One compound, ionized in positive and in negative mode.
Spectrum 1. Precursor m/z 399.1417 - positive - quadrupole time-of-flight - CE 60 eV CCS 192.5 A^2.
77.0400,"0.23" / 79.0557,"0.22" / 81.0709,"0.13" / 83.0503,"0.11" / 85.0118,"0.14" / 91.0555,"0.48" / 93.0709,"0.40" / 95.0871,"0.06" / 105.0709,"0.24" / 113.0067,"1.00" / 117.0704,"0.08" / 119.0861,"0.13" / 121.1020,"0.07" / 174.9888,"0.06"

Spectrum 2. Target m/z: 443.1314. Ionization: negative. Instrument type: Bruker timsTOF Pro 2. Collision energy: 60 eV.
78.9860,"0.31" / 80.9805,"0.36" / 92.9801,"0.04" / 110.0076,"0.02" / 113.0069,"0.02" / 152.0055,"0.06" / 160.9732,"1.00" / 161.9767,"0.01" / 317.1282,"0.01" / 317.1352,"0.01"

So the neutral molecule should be 398.1344 from 399.1417 as [M+H]+, 398.1332 from 443.1314 as [M+HCOO]-.
{"formula": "C18H26N2O4S2", "fragments": "from the [M+H]+ precursor, 105.0709 C8H9+, 93.0709 C7H9+, 91.0555 C7H7+, 79.0557 C6H7+, 77.0400 C6H5+", "smiles": "CS(=O)(=O)c1ccc(CNC(=O)N2CC3(CCC3)C2C2CCOCC2)s1"}
